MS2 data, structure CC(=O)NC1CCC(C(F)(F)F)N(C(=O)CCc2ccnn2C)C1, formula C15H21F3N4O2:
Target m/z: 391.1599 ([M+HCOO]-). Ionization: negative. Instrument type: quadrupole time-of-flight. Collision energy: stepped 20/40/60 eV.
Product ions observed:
[107.0623, 2]
[135.0555, 3]
[139.0874, 5]
[169.0777, 6]
[209.0903, 7]
[243.1249, 6]
[263.1301, 2]
[285.1379, 4]
[305.1413, 3]
[325.1482, 12]
[345.1551, 100]
Ion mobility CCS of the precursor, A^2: 185.4
